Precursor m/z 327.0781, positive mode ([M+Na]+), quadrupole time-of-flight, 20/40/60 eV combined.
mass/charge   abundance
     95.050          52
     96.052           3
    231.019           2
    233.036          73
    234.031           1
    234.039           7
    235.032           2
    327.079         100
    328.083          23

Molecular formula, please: C15H16N2O3S
Molecular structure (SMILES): Cc1ccc(CN(C)S(=O)(=O)Cc2ccccc2C#N)o1
